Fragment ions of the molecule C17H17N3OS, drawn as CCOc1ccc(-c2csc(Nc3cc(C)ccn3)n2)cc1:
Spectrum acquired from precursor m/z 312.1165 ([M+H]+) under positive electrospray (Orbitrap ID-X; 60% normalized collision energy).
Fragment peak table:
strong (>30%): 166.0319 255.0821
medium (5-30%): 107.0489 122.0597 134.0710 139.0210 151.0209 283.0771
